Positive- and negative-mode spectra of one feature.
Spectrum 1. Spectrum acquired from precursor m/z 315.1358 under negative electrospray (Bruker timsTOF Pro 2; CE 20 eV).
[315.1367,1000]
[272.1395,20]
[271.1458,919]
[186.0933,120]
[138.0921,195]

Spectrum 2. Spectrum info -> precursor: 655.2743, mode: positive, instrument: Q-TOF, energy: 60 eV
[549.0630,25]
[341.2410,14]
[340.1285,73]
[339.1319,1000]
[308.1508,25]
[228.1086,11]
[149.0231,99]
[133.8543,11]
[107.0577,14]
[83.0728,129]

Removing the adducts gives 316.1431 from 315.1358 as [M-H]-; 316.1425 from 655.2743 as [2M+Na]+.
{"formula": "C17H20N2O4", "fragments": "from the [2M+Na]+ precursor, 339.1319 C17H20N2NaO4+; 149.0231 C8H5O3+; 83.0728 C5H9N+", "smiles": "O=C(O)c1cccc(C(=O)N2CCC(NC(=O)C3CC3)CC2)c1", "name": "3-(4-cyclopropaneamidopiperidine-1-carbonyl)benzoic acid"}
